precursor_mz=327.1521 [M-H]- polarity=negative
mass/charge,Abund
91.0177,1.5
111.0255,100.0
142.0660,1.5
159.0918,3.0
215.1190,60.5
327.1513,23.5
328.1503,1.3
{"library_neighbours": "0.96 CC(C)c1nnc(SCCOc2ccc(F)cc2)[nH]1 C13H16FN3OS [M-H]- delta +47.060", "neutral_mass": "328.1587", "candidate_formulas": "C19H21FN2O2 (+2.0 ppm), C9H22F2N8OS (-3.5 ppm), C11H25FN4O4S (+4.0 ppm), C19H24N2OS (-4.7 ppm), C14H30ClO4P (+7.2 ppm); 42 CHNOPSFCl formulas within 10 ppm", "formula": "C19H21FN2O2", "precursor_ion": "C19H20FN2O2-", "fragments": "215.1190 C13H15N2O-, 111.0255 C6H4FO-", "groups": "alcohol, secondary amine, benzene ring, indole, aryl fluoride", "smiles": "OC(CNCCc1c[nH]c2ccccc12)COc1ccc(F)cc1", "instrument": "Bruker timsTOF Pro 2", "collision_energy": "20 eV", "ccs": "173.6"}
